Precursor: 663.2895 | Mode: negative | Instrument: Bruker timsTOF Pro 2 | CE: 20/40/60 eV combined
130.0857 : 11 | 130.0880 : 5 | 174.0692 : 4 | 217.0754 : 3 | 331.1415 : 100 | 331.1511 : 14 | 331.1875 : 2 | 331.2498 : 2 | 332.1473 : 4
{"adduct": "[2M-H]-", "formula": "C16H20N4O4", "fragments": "331.1415 C16H19N4O4-, 174.0692 C9H8N3O-, 130.0880 C6H12NO2-", "smiles": "O=C(CCc1nc(-c2ccccn2)no1)NC(C)(CC)CC(=O)O"}
